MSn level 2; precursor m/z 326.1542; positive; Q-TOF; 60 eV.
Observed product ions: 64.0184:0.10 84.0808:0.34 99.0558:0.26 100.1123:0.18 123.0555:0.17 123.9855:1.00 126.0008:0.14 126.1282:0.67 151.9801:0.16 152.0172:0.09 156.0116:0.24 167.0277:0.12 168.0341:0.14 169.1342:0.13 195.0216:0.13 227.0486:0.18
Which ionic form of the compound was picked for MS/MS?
[M+H]+
Mass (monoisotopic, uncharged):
325.1460
Single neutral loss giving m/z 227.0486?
C6H13N
Structurally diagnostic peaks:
84.0808 = tetrahydropyridinium (piperidine type)
Neutral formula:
C15H23N3O3S
What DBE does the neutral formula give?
6
functional_groups:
ester, methoxy, tertiary amine, urea, piperidine, thiophene
Assigned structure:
COC(=O)c1csc(NC(=O)NCCN2CCC(C)CC2)c1
